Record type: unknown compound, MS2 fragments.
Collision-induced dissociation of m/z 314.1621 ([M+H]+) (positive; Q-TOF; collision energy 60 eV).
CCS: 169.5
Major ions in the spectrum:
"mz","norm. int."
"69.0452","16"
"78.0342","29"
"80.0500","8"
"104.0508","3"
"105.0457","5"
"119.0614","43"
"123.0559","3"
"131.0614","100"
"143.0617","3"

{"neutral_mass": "313.1539", "precursor_ion": "C16H20N5O2+", "fragments": "131.0614 C8H7N2+, 119.0614 C7H7N2+, 80.0500 C5H6N+, 78.0342 C5H4N+, 69.0452 C3H5N2+", "formula": "C16H19N5O2", "rdbe": "10", "groups": "methoxy; tertiary amine; pyridine; pyrrolidine; imidazole", "smiles": "COC1CC(c2nc(C)no2)N(Cc2cnc3ccccn23)C1"}
